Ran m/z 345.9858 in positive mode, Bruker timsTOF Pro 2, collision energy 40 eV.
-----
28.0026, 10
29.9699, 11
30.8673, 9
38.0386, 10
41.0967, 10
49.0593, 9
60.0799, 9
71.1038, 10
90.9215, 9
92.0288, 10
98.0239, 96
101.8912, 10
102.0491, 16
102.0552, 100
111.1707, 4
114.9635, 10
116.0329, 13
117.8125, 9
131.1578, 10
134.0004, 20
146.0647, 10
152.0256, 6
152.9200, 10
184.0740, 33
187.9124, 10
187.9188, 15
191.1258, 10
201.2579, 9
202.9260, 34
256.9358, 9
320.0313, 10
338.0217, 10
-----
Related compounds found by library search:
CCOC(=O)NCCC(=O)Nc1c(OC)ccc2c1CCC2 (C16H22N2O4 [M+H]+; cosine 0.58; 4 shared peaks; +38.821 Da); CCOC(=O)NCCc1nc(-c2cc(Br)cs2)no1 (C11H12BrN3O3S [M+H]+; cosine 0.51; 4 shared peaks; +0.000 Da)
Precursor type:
[M+H]+
What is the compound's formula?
C11H12BrN3O3S
Molecular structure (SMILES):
c1(CCNC(=O)OCC)nc(-c2sccc2Br)no1
